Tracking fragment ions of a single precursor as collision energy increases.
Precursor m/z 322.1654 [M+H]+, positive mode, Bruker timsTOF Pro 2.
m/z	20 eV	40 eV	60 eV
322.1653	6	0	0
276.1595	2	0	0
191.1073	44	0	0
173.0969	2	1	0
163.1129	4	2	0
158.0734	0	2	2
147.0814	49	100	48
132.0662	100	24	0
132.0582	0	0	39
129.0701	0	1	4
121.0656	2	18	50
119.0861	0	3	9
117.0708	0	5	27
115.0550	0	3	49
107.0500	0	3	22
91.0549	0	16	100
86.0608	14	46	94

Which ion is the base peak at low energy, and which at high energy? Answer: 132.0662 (C5H10NO3+) and 91.0549 (C7H7+), respectively.
FRAGMENTS	191.1073 C12H15O2+; 147.0814 C10H11O+; 132.0662 C5H10NO3+; 132.0582 C9H8O+; 121.0656 C8H9O+; 117.0708 C9H9+; 115.0550 C9H7+; 107.0500 C7H7O+
FORMULA	C17H23NO5
SMILES	COc1ccc(CCCCC(=O)N2CCOCC2C(=O)O)cc1
NAME	4-[5-(4-methoxyphenyl)pentanoyl]morpholine-3-carboxylic acid
